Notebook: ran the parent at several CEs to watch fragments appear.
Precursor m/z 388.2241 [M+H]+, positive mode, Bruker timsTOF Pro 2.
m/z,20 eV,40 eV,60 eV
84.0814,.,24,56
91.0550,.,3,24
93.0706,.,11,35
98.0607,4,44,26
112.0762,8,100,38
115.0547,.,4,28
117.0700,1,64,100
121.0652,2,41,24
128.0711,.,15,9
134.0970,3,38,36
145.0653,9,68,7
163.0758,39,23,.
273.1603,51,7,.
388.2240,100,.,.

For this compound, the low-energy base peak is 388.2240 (C21H30N3O4+) and the high-energy base peak is 117.0700 (C9H9+).
Chemical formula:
C21H29N3O4
Chemical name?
2-(4-methylphenyl)-3-{[1-(pyrrolidine-1-carbonyl)piperidin-4-yl]formamido}propanoic acid
Molecular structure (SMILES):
Cc1ccc(C(CNC(=O)C2CCN(C(=O)N3CCCC3)CC2)C(=O)O)cc1
